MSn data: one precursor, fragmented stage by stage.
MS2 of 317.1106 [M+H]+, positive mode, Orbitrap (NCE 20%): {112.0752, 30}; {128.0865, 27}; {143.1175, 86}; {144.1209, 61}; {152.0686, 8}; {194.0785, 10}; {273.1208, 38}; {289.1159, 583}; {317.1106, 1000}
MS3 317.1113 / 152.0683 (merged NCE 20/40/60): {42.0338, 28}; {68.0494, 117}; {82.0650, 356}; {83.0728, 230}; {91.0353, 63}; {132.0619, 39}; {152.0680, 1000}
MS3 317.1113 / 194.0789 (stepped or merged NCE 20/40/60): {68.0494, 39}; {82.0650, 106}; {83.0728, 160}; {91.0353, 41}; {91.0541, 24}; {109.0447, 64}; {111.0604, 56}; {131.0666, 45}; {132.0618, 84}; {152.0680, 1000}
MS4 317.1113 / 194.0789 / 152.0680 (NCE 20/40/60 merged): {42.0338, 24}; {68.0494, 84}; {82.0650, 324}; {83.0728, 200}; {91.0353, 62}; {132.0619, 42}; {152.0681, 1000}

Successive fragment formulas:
C14H16F3N2O3+, minus C8H7NO3 gives C6H9F3N+
C14H16F3N2O3+, minus C6H5NO2 gives C8H11F3NO+, minus C2H2O gives C6H9F3N+
FORMULA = C14H15F3N2O3
SMILES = CC1(C)C(C(F)(F)F)CCN1C(=O)c1ccnc(C(=O)O)c1
